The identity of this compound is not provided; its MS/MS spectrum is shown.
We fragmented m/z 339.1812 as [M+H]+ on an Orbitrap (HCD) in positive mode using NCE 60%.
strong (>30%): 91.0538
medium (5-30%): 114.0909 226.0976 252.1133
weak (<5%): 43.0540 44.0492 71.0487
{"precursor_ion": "C19H23N4O2+", "fragments": "252.1133 C15H14N3O+, 226.0976 C13H12N3O+, 114.0909 C6H12NO+, 91.0538 C7H7+, 71.0487 C4H7O+", "formula": "C19H22N4O2", "rdbe": "11", "name": "N-(2-{1-BENZYL-2-OXO-1H,2H,3H-IMIDAZO[4,5-B]PYRIDIN-3-YL}ETHYL)BUTANAMIDE", "smiles": "C(c1ccccc1)n1c(=O)n(CCNC(=O)CCC)c2ncccc21"}
